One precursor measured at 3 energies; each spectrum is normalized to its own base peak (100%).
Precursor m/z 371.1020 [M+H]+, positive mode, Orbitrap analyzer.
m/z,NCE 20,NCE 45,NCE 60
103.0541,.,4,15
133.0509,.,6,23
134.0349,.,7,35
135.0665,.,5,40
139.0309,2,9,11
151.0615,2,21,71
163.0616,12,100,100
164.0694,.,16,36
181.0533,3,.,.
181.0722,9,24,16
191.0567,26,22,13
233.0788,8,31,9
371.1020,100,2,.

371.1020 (C17H16ClN6O2+) rules the low-energy spectrum, and 163.0616 (C7H7N4O+) rules the high-energy one.
- Which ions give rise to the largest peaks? 233.0788 C9H9N6O2+; 163.0616 C7H7N4O+; 151.0615 C6H7N4O+; 139.0309 C8H8Cl+; 135.0665 C6H7N4+; 134.0349 C6H4N3O+; 133.0509 C6H5N4+; 103.0541 C8H7+
- What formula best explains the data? C17H15ClN6O2
- Which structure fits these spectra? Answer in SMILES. Cn1cnc2ncn(Cc3nc(CCc4ccc(Cl)cc4)no3)c(=O)c21
